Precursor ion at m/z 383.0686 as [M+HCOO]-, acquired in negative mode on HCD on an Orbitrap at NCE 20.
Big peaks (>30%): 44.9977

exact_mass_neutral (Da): 338.0701. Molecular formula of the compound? C15H16Cl2N4O. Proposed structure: O=C(CCc1ccc(Cl)c(Cl)c1)N1CCC(n2ccnn2)C1.
